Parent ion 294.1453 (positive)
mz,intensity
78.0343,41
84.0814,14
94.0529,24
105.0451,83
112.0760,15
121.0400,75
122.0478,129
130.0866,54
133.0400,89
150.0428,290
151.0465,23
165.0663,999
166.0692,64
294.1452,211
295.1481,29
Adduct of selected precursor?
[M+H]+
Proposed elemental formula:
C14H19N3O4
Fragmentation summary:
165.0663 C8H9N2O2+, 150.0428 C7H6N2O2+, 133.0400 C7H5N2O+, 122.0478 C6H6N2O+, 105.0451 C6H5N2+
In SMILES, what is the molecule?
COc1ccc(NC(=O)N2CCC(C)(C(=O)O)C2)c(C)n1
Which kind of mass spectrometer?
Bruker timsTOF Pro 2
Collision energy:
20/40/60 eV combined
Collision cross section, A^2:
169.6
